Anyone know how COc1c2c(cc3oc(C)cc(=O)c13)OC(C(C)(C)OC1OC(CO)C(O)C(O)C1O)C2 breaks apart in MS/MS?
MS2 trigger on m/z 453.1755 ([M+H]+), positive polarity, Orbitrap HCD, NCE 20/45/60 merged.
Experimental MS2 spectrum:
major [>30%] at m/z 453.1762 [C22H29O10+] 291.1232 [C16H19O5+] 273.1125 [C16H17O4+] 243.0657 [C14H11O4+] 231.0656 [C13H11O4+] 219.0657 [C12H11O4+] 216.0422 [C12H8O4+] 203.0707 [C12H11O3+].
moderate [5-30%] at m/z 258.0891 [C15H14O4+] 245.1178 [C15H17O3+] 241.0865 [C15H13O3+] 217.0502 [C12H9O4+] 215.0707 [C13H11O3+] 205.0500 [C11H9O4+] 201.0550 [C12H9O3+] 191.0710 [C11H11O3+] 189.0552 [C11H9O3+] 85.0285 [C4H5O2+] 69.0336 [C4H5O+].
